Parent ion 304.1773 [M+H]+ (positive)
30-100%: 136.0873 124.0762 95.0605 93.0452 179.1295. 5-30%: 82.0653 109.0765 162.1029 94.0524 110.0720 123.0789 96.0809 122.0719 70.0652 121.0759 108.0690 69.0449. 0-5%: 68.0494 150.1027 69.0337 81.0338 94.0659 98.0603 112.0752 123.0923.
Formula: C15H21N5O2
Fragments: 179.1295 C9H15N4+, 162.1029 C9H12N3+, 136.0873 C7H10N3+, 124.0762 C7H10NO+, 109.0765 C6H9N2+, 95.0605 C5H7N2+, 93.0452 C5H5N2+, 82.0653 C5H8N+
Smiles: Cc1nccc(N2CCN(C(=O)C3CCC(=O)NC3)CC2)n1
Name: 5-[4-(2-methylpyrimidin-4-yl)piperazine-1-carbonyl]piperidin-2-one
Instrument: Bruker timsTOF Pro 2
Collision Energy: 60 eV
Ccs: 163.7
